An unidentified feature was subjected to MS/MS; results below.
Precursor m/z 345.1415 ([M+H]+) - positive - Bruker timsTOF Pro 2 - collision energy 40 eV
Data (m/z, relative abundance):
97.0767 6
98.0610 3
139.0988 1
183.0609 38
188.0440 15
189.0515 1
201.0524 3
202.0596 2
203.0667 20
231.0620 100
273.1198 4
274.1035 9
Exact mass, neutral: 344.1336
Precursor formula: C19H19F2N2O2+
MS2 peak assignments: 274.1035 C16H14F2NO+; 273.1198 C16H15F2N2+; 231.0620 C14H9F2O+; 203.0667 C13H9F2+; 188.0440 C12H6F2+; 183.0609 C13H8F+; 97.0767 C5H9N2+
Any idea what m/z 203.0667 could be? C13H9F2+
Seeing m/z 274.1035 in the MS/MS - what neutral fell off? C3H5NO
Based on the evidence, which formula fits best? C19H18F2N2O2
What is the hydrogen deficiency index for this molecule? 11
What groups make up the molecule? amide, lactam, benzene ring, aryl fluoride
SMILES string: Cc1cc(F)ccc1-c1ccc(C(=O)N2CCNC(=O)CC2)cc1F
Proposed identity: 1-{2,4'-difluoro-2'-methyl-[1,1'-biphenyl]-4-carbonyl}-1,4-diazepan-5-one
